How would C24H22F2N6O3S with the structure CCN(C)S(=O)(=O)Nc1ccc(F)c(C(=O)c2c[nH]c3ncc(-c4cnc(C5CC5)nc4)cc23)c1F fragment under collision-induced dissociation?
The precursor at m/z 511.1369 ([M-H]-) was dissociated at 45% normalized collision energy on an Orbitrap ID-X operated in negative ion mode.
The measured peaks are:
[389.1075,100%] [388.0997,57%] [126.0158,47%] [C6H2F2N-] [368.0935,19%] [340.0986,17%] [320.0928,10%] [369.1014,8%] [235.0981,5%] [336.0814,5%] [348.0755,4%] [335.0733,3%] [362.0963,3%]
